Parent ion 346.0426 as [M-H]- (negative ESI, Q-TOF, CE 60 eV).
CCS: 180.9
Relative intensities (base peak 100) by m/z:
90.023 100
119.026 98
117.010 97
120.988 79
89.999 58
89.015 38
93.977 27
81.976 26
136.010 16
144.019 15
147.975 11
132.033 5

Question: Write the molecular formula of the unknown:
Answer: C16H14ClN3O2S
Question: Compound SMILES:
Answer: CSc1[nH]c(=O)c(C(=O)N(C)c2ccc(C)c(Cl)c2)cc1C#N
